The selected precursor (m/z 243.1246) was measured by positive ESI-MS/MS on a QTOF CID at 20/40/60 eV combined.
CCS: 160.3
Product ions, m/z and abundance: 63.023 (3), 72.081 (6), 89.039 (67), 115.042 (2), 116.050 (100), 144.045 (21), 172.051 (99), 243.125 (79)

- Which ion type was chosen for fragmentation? [M+H]+
- Neutral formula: C13H14N4O
- What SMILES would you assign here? O=C(c1cc(-c2ccncc2)[nH]n1)N1CCCC1
